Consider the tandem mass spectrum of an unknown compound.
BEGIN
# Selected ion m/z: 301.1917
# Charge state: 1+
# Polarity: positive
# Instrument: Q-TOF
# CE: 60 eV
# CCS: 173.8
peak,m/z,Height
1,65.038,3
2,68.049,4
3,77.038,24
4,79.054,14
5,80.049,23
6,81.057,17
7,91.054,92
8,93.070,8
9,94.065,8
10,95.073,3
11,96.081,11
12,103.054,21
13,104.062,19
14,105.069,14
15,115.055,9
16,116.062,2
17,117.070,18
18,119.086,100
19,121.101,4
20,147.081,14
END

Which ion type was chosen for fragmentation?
[M+H]+
Molecular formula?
C18H24N2O2
SMILES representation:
Cc1cc(C)c(C(=O)NC(C)Cc2c(C)noc2C)c(C)c1
